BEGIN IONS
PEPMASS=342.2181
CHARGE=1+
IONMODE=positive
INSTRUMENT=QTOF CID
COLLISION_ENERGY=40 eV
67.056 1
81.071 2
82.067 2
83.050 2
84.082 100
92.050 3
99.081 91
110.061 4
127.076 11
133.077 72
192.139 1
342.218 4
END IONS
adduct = [M+H]+
formula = C20H27N3O2
smiles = c1ccc2nc(C)n(C3CCN(C(=O)C4CCCOC4C)CC3)c2c1
name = 2-methyl-1-[1-(2-methyloxane-3-carbonyl)piperidin-4-yl]-1H-1,3-benzodiazole
